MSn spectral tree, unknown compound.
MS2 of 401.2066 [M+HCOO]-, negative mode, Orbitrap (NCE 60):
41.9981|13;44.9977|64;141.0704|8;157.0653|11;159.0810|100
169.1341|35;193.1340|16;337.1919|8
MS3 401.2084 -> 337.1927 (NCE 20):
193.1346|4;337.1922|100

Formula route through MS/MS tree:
C22H29N2O5- -(CH4O3)-> C21H25N2O2-
Formula	C21H28N2O3
Smiles	CC1(C)CCC(NC(=O)C2CC23CCOc2ccccc23)(C(N)=O)CC1
